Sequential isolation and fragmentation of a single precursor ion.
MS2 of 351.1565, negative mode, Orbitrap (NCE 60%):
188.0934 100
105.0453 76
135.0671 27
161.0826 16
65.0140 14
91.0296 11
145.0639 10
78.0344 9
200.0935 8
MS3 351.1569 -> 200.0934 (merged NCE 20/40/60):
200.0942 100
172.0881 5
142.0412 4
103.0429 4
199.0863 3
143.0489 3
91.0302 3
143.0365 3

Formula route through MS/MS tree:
C18H19N6O2- -(C8H9NO2)-> C10H10N5-
Precursor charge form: [M-H]-. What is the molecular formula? C18H20N6O2. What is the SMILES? CCc1nc(C2CN(C(=O)c3ccc(OC)cc3)Cc3cn[nH]c32)n[nH]1.
